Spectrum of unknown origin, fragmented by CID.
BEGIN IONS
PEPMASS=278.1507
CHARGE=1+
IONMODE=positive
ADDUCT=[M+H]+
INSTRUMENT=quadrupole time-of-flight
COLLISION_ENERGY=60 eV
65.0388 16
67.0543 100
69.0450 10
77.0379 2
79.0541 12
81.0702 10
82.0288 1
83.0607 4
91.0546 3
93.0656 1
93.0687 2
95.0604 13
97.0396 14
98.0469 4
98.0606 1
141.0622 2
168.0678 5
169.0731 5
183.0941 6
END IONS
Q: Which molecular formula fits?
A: C14H19N3O3
Q: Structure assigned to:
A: 2-(cyclopent-2-en-1-yl)-1-{3-[(3-methyl-1,2,4-oxadiazol-5-yl)methoxy]azetidin-1-yl}ethan-1-one
Q: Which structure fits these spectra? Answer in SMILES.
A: C1=CC(CC(=O)N2CC(OCc3nc(C)no3)C2)CC1
